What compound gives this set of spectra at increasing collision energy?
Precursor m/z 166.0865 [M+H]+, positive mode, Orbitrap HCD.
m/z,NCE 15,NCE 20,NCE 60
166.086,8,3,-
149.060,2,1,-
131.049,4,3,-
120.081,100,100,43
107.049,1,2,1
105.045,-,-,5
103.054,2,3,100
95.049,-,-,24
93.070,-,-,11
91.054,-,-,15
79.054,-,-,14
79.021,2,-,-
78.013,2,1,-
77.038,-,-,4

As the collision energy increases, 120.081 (C8H10N+) gives way to 103.054 (C8H7+) as the dominant ion.
1. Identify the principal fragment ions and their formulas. 120.081 C8H10N+, 103.054 C8H7+, 93.070 C7H9+, 91.054 C7H7+, 79.054 C6H7+
2. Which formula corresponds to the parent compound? C9H11NO2
3. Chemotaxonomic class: Organic acids and derivatives > Carboxylic acids and derivatives > Amino acids, peptides, and analogues
4. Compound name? phenylalanine
5. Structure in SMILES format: NC(Cc1ccccc1)C(=O)O
